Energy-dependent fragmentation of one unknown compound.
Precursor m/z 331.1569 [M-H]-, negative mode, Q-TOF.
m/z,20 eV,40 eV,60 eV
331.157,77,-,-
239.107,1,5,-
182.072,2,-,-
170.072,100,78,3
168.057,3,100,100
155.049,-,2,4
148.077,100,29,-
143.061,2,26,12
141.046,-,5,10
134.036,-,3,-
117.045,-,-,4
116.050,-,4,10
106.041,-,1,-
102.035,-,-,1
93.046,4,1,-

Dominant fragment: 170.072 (C10H8N3-) at low energy, 168.057 (C10H6N3-) at high energy.
Main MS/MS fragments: 170.072 C10H8N3-, 168.057 C10H6N3-, 148.077 C9H10NO-, 143.061 C9H7N2-, 141.046 C9H5N2-, 116.050 C8H6N-. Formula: C20H20N4O. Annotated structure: Cc1cc(C)cc(C(=O)N2CCc3nc[nH]c3C2c2cccnc2)c1.
